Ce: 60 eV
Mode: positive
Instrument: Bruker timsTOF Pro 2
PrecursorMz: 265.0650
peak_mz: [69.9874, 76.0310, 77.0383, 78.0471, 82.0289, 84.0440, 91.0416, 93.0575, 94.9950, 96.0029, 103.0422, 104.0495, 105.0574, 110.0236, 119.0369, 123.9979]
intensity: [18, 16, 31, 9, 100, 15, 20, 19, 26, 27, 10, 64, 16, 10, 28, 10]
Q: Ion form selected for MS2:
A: [M+H]+
Q: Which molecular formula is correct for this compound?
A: C12H12N2O3S
Q: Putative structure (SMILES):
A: Cc1cc(C(=O)Nc2cccc(S(C)=O)c2)on1
